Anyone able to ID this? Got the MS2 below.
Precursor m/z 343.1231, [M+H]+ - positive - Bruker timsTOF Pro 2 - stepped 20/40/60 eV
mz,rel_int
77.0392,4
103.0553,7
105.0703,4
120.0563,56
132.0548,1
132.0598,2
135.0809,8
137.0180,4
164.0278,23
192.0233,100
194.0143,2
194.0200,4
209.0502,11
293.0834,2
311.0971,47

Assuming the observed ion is [M+H]+, M is 343.1231 - 1.0073 = 342.1158 Da.
Formula: C17H18N4O2S, +2.3 ppm, RDBE 11 (one of 79 candidates at 10 ppm).
Top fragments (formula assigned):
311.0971 C16H15N4OS+, loss of methanol (CH4O)
209.0502 C8H9N4OS+, loss of C9H10O
192.0233 C8H6N3OS+, loss of C9H13NO
164.0278 C7H6N3S+, loss of C10H13NO2
137.0180 C6H5N2S+, loss of C11H14N2O2
135.0809 C9H11O+, loss of C8H8N4OS
105.0703 C8H9+, loss of C9H10N4O2S
103.0553 C8H7+, loss of C9H12N4O2S
77.0392 C6H5+, loss of C11H14N4O2S; phenyl
Formula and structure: C17H18N4O2S; COC(CNC(=O)c1csc(-c2cnn(C)c2)n1)c1ccccc1
Heads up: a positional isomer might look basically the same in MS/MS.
